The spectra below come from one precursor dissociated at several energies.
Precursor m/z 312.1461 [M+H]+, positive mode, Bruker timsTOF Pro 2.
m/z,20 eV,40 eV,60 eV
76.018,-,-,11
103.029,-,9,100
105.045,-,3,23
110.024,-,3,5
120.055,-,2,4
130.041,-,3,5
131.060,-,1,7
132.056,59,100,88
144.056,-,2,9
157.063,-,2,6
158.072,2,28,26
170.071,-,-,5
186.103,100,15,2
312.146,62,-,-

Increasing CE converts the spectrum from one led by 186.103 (C11H12N3+) to one led by 103.029 (C6H3N2+).
Fragment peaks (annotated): 186.103 C11H12N3+, 158.072 C9H8N3+, 132.056 C7H6N3+, 105.045 C6H5N2+, 103.029 C6H3N2+, 76.018 C5H2N+
Formula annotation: C16H17N5O2
Structural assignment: Cc1cc(C(=O)NC2CCN(c3ccc(C#N)cn3)CC2)no1
